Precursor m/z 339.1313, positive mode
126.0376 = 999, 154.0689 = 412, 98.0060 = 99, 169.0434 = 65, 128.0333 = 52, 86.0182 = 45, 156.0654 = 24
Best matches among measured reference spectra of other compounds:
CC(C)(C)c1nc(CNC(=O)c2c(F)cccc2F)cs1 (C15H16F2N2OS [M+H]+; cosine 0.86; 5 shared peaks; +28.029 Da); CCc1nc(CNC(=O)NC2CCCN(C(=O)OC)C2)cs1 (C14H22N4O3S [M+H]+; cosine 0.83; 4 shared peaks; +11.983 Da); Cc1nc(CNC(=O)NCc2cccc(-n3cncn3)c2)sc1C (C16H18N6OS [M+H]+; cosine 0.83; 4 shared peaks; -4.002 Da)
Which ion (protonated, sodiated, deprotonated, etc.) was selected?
[M+H]+
What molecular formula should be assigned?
C15H22N4OS2
Major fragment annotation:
154.0689 C8H12NS+; 126.0376 C6H8NS+; 98.0060 C4H4NS+
Write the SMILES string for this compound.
Cc1nc(CNC(=O)NCc2csc(C(C)(C)C)n2)sc1C
Which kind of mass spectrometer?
Bruker timsTOF Pro 2
CE:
40 eV
Collision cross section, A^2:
181.1
